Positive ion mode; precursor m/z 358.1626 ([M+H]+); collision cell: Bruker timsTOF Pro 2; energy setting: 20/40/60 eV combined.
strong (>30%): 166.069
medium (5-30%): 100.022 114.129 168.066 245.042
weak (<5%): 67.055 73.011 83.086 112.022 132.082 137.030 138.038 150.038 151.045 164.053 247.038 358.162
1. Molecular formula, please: C16H27N3O2S2
2. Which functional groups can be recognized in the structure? sulfonamide, thiazole
3. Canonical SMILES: Cc1csc(C2(NS(=O)(=O)N(C)C3CCCCC3)CCCC2)n1
